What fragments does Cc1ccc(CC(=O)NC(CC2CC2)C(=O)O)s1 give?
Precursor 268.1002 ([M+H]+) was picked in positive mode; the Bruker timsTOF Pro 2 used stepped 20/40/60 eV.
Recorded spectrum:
268.101 17 C13H18NO3S+
222.095 11 C12H16NOS+
130.087 21 C6H12NO2+
113.023 5 C5H5O3+
111.027 100 C6H7S+
84.081 30 C5H10N+
78.046 8 C6H6+
77.039 10 C6H5+
CCS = 159.4
